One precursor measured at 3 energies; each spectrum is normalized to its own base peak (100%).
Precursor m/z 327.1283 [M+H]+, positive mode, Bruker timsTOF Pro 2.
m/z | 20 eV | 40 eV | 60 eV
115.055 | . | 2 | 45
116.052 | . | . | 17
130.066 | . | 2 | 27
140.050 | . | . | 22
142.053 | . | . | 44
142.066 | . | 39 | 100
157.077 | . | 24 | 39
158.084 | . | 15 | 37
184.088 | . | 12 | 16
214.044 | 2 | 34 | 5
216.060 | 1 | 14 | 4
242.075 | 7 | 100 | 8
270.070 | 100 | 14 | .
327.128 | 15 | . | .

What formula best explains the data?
C17H18N4OS
Report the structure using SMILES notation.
Cc1cc2nnc(SC(C)C(=O)NC3CC3)n2c2ccccc12
